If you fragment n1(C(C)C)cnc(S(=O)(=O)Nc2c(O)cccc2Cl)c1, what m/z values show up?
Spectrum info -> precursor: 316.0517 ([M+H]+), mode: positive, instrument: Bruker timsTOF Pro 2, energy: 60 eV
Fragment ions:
67.0291	28
68.0373	70
78.0340	55
79.0416	156
80.0498	199
87.0014	511
107.0369	351
109.0767	28
110.0841	63
114.0110	115
114.9963	312
130.9914	38
142.0059	48
143.0136	999
